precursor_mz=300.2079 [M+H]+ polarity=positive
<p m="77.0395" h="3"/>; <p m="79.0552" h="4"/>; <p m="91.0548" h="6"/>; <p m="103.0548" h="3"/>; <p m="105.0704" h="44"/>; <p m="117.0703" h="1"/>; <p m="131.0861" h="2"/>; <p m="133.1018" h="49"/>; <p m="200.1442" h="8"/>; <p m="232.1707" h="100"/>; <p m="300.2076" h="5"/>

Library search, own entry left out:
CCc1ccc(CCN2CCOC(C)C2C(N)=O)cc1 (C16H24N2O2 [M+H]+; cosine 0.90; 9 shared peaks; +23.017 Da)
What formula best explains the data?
C18H25N3O
Which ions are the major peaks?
232.1707 C15H22NO+, 200.1442 C14H18N+, 133.1018 C10H13+, 105.0704 C8H9+, 91.0548 C7H7+
Compound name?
2-[(4R)-1-[2-(4-ethylphenyl)ethyl]-4-methoxypyrrolidin-2-yl]-1H-imidazole
Which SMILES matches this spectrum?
CCc1ccc(CCN2CC(OC)CC2c2ncc[nH]2)cc1
Instrument:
Bruker timsTOF Pro 2
CE:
stepped 20/40/60 eV
CCS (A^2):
169.7
